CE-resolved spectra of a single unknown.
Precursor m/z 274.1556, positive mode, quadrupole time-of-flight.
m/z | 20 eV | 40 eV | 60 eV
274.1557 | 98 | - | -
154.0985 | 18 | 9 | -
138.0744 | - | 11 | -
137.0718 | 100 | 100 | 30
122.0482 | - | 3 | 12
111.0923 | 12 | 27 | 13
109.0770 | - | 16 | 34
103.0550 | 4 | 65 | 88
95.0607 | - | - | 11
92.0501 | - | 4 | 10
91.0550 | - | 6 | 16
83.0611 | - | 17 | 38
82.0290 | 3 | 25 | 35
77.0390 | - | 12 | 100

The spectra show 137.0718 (C7H9N2O+) as the strongest signal at low energy, with 77.0390 (C6H5+) taking its place at high energy.
Q: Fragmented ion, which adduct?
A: [M+H]+
Q: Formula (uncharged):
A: C15H19N3O2
Q: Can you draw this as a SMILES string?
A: CCc1nn(C)cc1C(=O)NC(CO)c1ccccc1
